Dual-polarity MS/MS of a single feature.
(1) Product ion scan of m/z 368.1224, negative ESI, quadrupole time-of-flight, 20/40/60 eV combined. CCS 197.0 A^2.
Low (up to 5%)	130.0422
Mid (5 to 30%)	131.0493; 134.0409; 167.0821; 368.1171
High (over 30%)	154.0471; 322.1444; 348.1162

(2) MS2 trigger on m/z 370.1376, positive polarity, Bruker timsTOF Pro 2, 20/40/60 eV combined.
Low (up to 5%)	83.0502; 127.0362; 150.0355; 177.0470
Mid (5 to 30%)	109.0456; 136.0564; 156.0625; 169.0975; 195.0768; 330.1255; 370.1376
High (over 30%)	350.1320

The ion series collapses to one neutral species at 369.1297 from 368.1224 as [M-H]-, 369.1303 from 370.1376 as [M+H]+.
formula	C17H18F3N3O3
fragments	from the [M-H]- precursor, 348.1162 C17H16F2N3O3-; 167.0821 C8H11N2O2-; 154.0471 C8H6F2N-; 134.0409 C8H5FN-
smiles	O=C(NCC(F)(F)c1cccc(F)c1)Nc1cc(C2CCOCC2)on1
